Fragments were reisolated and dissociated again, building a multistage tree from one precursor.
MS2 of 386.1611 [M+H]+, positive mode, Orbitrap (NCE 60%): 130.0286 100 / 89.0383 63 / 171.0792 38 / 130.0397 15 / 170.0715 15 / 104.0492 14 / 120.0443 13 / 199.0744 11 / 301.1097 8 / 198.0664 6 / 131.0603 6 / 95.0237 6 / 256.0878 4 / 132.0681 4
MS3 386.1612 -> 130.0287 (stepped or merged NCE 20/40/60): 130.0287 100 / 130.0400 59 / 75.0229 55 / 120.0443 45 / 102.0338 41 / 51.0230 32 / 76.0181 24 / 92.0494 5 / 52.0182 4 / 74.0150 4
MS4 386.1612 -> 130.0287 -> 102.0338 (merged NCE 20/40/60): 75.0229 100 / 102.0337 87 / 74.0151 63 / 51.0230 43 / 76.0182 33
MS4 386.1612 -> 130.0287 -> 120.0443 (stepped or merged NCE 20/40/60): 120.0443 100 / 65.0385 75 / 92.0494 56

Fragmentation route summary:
C22H20N5O2+ -(C14H16N4O)-> C8H4NO+ -(CO)-> C7H4N+
Question: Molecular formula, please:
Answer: C22H19N5O2
Question: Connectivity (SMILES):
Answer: Cc1ccc(C(=O)NC2CC2)cc1-n1ncc(C(=O)c2cccc(C#N)c2)c1N
Question: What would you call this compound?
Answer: Acumapimod
